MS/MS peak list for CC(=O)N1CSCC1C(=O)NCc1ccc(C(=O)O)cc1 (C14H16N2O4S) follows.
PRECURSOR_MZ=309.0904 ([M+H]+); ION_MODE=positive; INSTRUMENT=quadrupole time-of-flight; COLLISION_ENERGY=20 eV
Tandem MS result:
strong (>30%): 88.0220 [C3H6NS+] 130.0322 [C5H8NOS+] 158.0279 [C6H8NO2S+]
medium (5-30%): 291.0784 [C14H15N2O3S+]
weak (<5%): 152.0728
Ion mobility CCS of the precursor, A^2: 173.3
